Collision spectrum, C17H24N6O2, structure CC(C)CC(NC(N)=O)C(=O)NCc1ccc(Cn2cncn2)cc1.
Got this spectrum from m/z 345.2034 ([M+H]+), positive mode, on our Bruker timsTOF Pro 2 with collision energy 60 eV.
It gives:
>30% at m/z 86.0962 [C5H12N+] 91.0541 [C7H7+] 93.0698 [C7H9+] 118.0649 [C8H8N+] 119.0729 [C8H9N+] 120.0809 [C8H10N+].
5-30% at m/z 77.0383 [C6H5+] 103.0540 [C8H7+] 117.0576 [C8H7N+] 117.0703 128.0500 [C9H6N+] 145.0773.
CCS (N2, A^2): 179.8
